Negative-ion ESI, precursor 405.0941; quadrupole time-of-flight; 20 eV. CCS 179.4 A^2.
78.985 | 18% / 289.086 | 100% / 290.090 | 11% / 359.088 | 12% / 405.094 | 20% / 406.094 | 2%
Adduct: [M+HCOO]-
Neutral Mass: 360.0967
Formula: C12H19F3N2O5S
Precursor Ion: C13H20F3N2O7S-
Fragments: 359.088 C12H18F3N2O5S-, 289.086 C11H17N2O5S-, 78.985 CH3O2S-
Neutral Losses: CH2O2 (formic acid from the adduct) to 359.088
Groups: amide, alcohol, methoxy, sulfonamide, pyrrolidine, trifluoromethyl
Smiles: COC1CC(C(=O)N2CCC(O)(C(F)(F)F)C2)N(S(C)(=O)=O)C1
Name: 1-[(2R,4S)-1-methanesulfonyl-4-methoxypyrrolidine-2-carbonyl]-3-(trifluoromethyl)pyrrolidin-3-ol
